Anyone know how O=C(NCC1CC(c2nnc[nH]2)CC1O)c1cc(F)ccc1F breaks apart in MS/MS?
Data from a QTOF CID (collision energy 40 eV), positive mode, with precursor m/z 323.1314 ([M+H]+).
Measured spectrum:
30-100%: 141.0157 [C7H3F2O+], 148.0876 | 5-30%: 79.0547 [C6H7+], 113.0204 [C6H3F2+], 120.0563, 133.0642 | 0-5%: 70.0403 [C2H4N3+], 77.0391 [C6H5+], 94.0653 [C6H8N+], 121.0769, 136.0872 [C7H10N3+], 146.0721, 158.0421 [C7H6F2NO+]
